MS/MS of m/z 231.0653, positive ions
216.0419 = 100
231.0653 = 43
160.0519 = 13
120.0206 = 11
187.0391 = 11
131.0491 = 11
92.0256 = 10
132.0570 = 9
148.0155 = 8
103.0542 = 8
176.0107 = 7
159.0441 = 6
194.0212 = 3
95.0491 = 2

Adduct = [M+H]+
Formula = C13H10O4
Fragments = 216.0419 C12H8O4+, 187.0391 C11H7O3+, 159.0441 C10H7O2+
Class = 1-benzopyrans
Smiles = COc1c2ccoc2cc2oc(C)cc(=O)c12
Name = Visnagin
Main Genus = Ammi
Instrument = Orbitrap ID-X, MSn scans merged into one pseudo-MS2
Collision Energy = merged NCE 20/40/45/60
